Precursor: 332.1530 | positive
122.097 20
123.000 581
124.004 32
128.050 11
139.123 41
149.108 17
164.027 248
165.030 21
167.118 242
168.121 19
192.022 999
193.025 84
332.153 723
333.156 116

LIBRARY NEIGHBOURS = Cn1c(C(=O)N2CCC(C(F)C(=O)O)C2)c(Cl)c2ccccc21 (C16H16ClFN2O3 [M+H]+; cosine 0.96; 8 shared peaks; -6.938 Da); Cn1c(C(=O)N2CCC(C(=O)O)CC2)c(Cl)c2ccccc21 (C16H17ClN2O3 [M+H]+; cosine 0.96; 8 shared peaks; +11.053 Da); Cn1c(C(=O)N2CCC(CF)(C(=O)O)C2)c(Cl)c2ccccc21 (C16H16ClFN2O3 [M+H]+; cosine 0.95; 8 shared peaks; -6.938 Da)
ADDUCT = [M+H]+
NEUTRAL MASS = 331.1451
CANDIDATE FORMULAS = C18H22ClN3O (+1.8 ppm), C13H27F2NO2S2 (+1.8 ppm), C11H24F2N3O4P (-4.6 ppm); 44 CHNOPSFCl formulas within 10 ppm
FORMULA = C18H22ClN3O
RDBE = 9
SMILES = c12ccccc1n(C)c(C(=O)N1CCC3CNCC3CC1)c2Cl
INSTRUMENT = Bruker timsTOF Pro 2
COLLISION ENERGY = stepped 20/40/60 eV
CCS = 175.0
